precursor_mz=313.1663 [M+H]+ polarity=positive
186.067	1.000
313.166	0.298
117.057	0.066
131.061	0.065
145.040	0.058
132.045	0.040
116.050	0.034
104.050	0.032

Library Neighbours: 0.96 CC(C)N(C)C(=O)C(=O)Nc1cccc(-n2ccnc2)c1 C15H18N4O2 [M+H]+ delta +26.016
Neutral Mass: 312.1586
Candidate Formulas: C8H22FN8O2P (+0.9 ppm), C17H20N4O2 (+1.3 ppm), C16H24O6 (+5.6 ppm), C10H25N4O5P (+8.9 ppm), C15H19F3N4 (+9.1 ppm); 32 CHNOPSFCl formulas within 10 ppm
Formula: C17H20N4O2
Rdbe: 10
Smiles: C(C(=C)C)N(CC)C(=O)C(=O)Nc1cccc(-n2ccnc2)c1
Name: N-ethyl-N'-[3-(1H-imidazol-1-yl)phenyl]-N-(2-methylprop-2-en-1-yl)ethanediamide
Instrument: Bruker timsTOF Pro 2
Collision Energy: 20/40/60 eV combined
Ccs: 186.9
